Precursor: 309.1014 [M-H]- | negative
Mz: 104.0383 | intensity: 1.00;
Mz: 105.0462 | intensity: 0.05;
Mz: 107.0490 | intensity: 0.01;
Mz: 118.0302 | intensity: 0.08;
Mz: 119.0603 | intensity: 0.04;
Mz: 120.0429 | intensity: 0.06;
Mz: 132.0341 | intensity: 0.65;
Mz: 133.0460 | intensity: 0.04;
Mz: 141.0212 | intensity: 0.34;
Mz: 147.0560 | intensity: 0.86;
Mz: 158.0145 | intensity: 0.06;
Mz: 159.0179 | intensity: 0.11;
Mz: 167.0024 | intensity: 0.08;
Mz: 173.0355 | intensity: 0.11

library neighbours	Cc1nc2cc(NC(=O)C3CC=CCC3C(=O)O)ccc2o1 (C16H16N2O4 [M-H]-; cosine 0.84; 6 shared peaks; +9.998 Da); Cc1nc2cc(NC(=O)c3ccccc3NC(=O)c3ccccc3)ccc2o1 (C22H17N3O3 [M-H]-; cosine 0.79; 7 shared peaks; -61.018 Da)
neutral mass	310.1084
candidate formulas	C15H19ClN2O3 (+0.8 ppm), C13H15FN4O4 (+3.0 ppm), C10H20Cl2N6O (+3.6 ppm), C10H19ClF4N2O2 (+5.0 ppm), C8H16ClFN8O2 (+5.8 ppm); 44 CHNOPSFCl formulas within 10 ppm
formula	C15H19ClN2O3
fragments	173.0355 C9H5N2O2-; 167.0024 C7H4ClN2O-; 147.0560 C8H7N2O-; 141.0212 C6H6ClN2-; 119.0603 C7H7N2-; 118.0302 C7H4NO-; 105.0462 C6H5N2-; 104.0383 C6H4N2-
name	N-(4-chloro-3-acetamidophenyl)-4-hydroxycyclohexane-1-carboxamide
smiles	CC(=O)Nc1cc(NC(=O)C2CCC(O)CC2)ccc1Cl
instrument	Bruker timsTOF Pro 2
collision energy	60 eV
ccs	177.4
